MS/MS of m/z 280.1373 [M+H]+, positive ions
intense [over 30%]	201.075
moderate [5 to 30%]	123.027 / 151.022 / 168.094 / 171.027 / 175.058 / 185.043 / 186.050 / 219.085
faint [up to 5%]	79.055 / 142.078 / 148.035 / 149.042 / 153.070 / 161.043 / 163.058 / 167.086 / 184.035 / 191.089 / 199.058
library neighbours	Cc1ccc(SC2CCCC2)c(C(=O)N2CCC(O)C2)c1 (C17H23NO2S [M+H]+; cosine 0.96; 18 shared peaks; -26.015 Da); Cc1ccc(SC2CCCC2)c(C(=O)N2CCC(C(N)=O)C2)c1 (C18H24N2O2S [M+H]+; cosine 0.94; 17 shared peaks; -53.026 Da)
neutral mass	279.1293
formula	C15H21NO2S
fragments	219.085 C13H15OS+; 201.075 C13H13S+; 186.050 C12H10S+; 175.058 C11H11S+; 151.022 C8H7OS+
rdbe	6
smiles	Cc1ccc(SC2CCCC2)c(C(=O)NCCO)c1
instrument	Bruker timsTOF Pro 2
collision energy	stepped 20/40/60 eV
ccs	166.8
